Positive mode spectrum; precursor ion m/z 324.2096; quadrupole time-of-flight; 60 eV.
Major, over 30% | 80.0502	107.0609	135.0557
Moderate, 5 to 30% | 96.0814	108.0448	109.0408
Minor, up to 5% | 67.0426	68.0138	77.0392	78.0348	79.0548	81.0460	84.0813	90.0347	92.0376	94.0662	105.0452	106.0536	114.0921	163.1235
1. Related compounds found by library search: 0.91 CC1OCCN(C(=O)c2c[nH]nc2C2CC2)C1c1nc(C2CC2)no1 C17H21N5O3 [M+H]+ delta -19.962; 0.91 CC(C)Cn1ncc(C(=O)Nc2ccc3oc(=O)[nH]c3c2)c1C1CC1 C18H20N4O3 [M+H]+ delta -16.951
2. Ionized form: [M+H]+
3. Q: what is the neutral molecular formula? C17H26FN3O2
4. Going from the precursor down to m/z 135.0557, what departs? C10H20FNO
5. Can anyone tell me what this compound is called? {1-[5-cyclopropyl-1-(2-methylpropyl)-1H-pyrazole-4-carbonyl]-3-fluoropiperidin-3-yl}methanol
6. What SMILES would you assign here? CC(C)Cn1ncc(C(=O)N2CCCC(F)(CO)C2)c1C1CC1
